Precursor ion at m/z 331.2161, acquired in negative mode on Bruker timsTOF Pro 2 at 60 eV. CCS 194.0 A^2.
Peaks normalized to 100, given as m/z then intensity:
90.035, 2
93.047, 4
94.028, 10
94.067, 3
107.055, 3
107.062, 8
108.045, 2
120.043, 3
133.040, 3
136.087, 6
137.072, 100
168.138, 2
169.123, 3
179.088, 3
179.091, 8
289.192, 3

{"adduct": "[M-H]-", "formula": "C18H28N4O2", "smiles": "CC1CC(C(=O)N2CCC(c3cc(O)nc(N)n3)C2)CC(C)(C)C1"}
